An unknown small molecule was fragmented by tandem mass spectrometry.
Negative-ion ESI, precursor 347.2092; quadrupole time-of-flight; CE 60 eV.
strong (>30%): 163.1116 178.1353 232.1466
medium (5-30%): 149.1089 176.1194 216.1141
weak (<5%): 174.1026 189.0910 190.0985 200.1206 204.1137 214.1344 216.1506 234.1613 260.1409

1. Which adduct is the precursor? [M-H]-
2. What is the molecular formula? C18H28N4O3
3. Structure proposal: Cn1nc(C2CCCCC2)cc1NC(=O)CCC(=O)N1CCOCC1
